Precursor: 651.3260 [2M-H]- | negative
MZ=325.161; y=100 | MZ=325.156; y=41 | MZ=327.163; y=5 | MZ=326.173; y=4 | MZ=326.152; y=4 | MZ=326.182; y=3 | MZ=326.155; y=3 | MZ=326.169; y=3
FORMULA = C16H26N2O3S
INSTRUMENT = Bruker timsTOF Pro 2
COLLISION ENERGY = 20 eV
CCS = 247.7
